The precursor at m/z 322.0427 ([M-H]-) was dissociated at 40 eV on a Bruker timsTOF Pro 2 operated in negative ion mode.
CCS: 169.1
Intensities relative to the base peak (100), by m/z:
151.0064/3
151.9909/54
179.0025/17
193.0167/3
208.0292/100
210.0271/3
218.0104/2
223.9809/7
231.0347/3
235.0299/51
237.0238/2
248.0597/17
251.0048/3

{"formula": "C14H14ClN3O2S", "smiles": "C=CCn1c(SCC(=O)NC)nc2ccc(Cl)cc2c1=O"}
